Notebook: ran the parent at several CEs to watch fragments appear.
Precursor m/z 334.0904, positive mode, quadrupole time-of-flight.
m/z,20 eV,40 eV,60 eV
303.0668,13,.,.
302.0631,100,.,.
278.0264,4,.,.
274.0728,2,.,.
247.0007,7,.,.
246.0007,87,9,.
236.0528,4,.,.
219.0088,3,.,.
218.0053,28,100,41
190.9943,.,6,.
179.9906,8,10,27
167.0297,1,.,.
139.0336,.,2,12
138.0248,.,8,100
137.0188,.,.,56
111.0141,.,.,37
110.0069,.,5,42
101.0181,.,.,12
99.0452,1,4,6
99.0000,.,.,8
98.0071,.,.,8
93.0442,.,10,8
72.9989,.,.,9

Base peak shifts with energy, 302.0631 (C11H16N3O3S2+) first, then 138.0248 (C6H6N2S+) at the top of the ramp.
- What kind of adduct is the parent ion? [M+H]+
- What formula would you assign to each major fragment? 302.0631 C11H16N3O3S2+, 246.0007 C7H8N3O3S2+, 218.0053 C6H8N3O2S2+, 139.0336 C6H7N2S+, 138.0248 C6H6N2S+, 101.0181 C3H5N2S+
- Suggest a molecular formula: C12H19N3O4S2
- Structure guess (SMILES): O=C(Nc1ncc(S(=O)(=O)NC(C)(C)C)s1)C1CC1OC
